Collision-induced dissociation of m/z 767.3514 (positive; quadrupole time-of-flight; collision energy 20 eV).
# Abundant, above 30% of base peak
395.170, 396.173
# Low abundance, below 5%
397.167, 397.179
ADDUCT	[2M+Na]+
NEUTRAL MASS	372.1798
FORMULA	C19H24N4O4
PRECURSOR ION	C38H48N8NaO8+
